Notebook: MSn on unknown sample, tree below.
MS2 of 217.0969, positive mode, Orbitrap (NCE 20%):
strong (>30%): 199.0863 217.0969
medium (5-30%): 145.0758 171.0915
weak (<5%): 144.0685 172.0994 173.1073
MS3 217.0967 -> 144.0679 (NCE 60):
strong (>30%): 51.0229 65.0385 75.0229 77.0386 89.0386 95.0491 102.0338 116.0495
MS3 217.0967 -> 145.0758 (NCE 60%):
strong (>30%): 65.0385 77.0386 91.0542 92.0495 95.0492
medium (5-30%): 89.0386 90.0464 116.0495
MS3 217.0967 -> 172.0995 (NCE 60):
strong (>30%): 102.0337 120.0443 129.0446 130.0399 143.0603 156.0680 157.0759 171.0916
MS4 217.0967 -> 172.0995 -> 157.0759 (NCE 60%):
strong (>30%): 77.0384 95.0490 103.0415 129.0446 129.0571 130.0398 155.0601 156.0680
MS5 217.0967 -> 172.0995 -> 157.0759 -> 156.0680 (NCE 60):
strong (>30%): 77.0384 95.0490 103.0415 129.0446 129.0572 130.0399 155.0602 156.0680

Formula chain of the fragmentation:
C12H13N2O2+ -(C3H5O2)-> C9H8N2+
C12H13N2O2+ -(C3H4O2)-> C9H9N2+
C12H13N2O2+ -(CHO2)-> C11H12N2+ -(CH3)-> C10H9N2+ -(H)-> C10H8N2+
{"adduct": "[M+H]+", "formula": "C12H12N2O2", "smiles": "CC(Cc1cnc2ccccc2n1)C(=O)O"}
